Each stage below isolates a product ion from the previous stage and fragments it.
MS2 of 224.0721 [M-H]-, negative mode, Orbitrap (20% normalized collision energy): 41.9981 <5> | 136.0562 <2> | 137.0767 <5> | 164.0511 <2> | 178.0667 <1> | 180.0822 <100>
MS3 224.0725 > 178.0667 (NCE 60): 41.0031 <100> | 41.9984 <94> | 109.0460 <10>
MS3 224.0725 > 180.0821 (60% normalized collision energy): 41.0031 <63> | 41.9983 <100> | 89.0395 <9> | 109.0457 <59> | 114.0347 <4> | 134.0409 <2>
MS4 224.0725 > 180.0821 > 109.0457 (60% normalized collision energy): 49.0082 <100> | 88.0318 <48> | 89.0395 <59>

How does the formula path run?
C11H11FNO3- -(CH2O2)-> C10H9FNO-
C11H11FNO3- -(CO2)-> C10H11FNO- -(C3H5NO)-> C7H6F-
formula	C11H12FNO3
smiles	CC(=O)NC(C(=O)O)c1ccc(F)c(C)c1
